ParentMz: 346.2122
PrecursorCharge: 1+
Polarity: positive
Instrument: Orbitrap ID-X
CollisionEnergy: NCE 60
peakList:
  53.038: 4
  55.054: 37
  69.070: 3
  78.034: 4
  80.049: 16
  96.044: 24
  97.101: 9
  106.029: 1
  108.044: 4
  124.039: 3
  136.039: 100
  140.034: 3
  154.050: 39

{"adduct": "[M+H]+", "neutral_mass": "345.2052", "formula": "C19H27N3O3", "precursor_ion": "C19H28N3O3+", "fragments": "136.039 C7H6NO2+, 97.101 C7H13+, 96.044 C5H6NO+, 80.049 C5H6N+, 55.054 C4H7+", "smiles": "COc1ncccc1C(=O)N1CCN(C(=O)CC2CCCCC2)CC1"}
